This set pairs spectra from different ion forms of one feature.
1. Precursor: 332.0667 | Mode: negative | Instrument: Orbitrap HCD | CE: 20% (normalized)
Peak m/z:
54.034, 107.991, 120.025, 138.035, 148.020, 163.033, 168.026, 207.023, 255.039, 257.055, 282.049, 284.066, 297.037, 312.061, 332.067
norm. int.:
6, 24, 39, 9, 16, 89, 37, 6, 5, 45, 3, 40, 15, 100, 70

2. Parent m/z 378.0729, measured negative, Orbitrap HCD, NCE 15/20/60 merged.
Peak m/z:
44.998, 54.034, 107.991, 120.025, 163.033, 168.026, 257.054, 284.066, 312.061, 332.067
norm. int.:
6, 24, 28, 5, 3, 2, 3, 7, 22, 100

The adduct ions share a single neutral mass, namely 333.0740 from 332.0667 as [M-H]-; 333.0747 from 378.0729 as [M+HCOO]-.
1. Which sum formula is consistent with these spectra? C16H13F2N3OS
2. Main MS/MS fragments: from the [M-H]- precursor, 312.061 C16H11FN3OS-; 297.037 C15H8FN3OS-; 284.066 C15H11FN3S-; 163.033 C8H7N2S-; 120.025 C7H3FN-
3. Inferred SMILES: Cn1nc(-c2cccs2)cc1C(=O)NCc1ccc(F)cc1F
